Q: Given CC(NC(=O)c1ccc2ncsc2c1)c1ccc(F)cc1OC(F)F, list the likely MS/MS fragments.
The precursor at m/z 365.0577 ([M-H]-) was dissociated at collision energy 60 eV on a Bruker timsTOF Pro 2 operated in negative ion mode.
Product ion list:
m/z | norm. int.
--- | ---
111.026 | 0.77
117.035 | 0.07
134.008 | 0.39
137.041 | 1.00
159.001 | 0.03
177.012 | 0.23
203.028 | 0.02
310.019 | 0.02
